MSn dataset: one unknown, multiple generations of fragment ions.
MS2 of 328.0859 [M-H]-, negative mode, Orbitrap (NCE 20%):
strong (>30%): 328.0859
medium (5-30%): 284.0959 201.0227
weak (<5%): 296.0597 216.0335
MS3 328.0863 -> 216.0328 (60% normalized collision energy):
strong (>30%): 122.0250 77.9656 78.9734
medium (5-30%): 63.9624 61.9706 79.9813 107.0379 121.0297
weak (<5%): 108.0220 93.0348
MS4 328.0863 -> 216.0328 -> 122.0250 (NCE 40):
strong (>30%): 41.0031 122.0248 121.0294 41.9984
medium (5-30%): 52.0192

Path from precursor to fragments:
C14H18NO6S- -(C6H8O2)-> C8H10NO4S-
1. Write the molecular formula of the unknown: C14H19NO6S
2. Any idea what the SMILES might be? N1(S(=O)(=O)c2ccc(OC)cc2OC)CCC(C(=O)O)CC1
